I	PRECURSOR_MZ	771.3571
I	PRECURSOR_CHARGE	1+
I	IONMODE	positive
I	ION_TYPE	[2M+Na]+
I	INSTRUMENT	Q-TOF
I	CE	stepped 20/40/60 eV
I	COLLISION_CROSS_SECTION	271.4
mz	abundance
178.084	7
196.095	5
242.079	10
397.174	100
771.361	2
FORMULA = C20H26N2O5
PRECURSOR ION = C40H52N4NaO10+
FRAGMENTS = 397.174 C20H26N2NaO5+, 242.079 C12H13NNaO3+, 196.095 C8H15NNaO3+, 178.084 C8H13NNaO2+
GROUPS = carboxylic acid; amide; lactam; benzene ring
SMILES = C(CC(=O)N(CCC(=O)O)CC1CCCO1)N1C(=O)CCc2ccccc21
